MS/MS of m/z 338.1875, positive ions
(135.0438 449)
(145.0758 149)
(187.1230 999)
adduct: [M+H]+
formula: C20H23N3O2
smiles: CCCn1c(CCNC(=O)c2ccccc2OC)nc2ccccc21
instrument: Orbitrap ID-X
collision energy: 45% (normalized)
